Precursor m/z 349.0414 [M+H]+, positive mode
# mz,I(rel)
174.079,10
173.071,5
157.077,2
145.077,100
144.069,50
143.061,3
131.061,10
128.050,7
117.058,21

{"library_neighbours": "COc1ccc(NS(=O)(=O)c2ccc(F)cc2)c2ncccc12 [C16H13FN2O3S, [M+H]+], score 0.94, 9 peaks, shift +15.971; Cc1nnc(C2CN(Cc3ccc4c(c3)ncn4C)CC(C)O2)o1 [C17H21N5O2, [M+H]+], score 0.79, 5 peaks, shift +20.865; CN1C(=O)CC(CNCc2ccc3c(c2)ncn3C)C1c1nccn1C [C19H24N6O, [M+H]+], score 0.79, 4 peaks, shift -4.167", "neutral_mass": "348.0335", "candidate_formulas": "C16H13ClN2O3S (+1.7 ppm), C10H15Cl2F5O3 (+6.6 ppm), C9H13ClF3N4O3P (-7.1 ppm), C10H13Cl2F3N4O2 (-7.6 ppm), C10H11F2N6O2PS (-8.2 ppm); 137 CHNOPSFCl formulas within 10 ppm", "formula": "C16H13ClN2O3S", "groups": "methoxy; aniline nitrogen; sulfonamide; benzene ring; pyridine; aryl chloride", "smiles": "COc1ccc(NS(=O)(=O)c2ccc(Cl)cc2)c2ncccc12", "name": "4-chloro-N-(5-methoxyquinolin-8-yl)benzene-1-sulfonamide", "instrument": "Bruker timsTOF Pro 2", "collision_energy": "60 eV", "ccs": "173.0"}
